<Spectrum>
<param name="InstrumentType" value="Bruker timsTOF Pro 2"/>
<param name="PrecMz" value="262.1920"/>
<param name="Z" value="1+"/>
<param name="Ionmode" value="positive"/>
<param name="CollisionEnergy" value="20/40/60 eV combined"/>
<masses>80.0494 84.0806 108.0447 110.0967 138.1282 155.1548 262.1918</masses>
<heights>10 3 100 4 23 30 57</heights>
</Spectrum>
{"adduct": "[M+H]+", "neutral_mass": "261.1841", "precursor_ion": "C15H24N3O+", "fragments": "155.1548 C9H19N2+; 138.1282 C9H16N+; 110.0967 C7H12N+; 108.0447 C6H6NO+; 80.0494 C5H6N+", "diagnostic_ions": "84.0806 = tetrahydropyridinium (piperidine type)", "formula": "C15H23N3O", "rdbe": "6", "groups": "amide, tertiary amine, piperidine", "smiles": "C(=O)(NC1CCN(C2CCC2)CC1)c1c[nH]cc1C"}
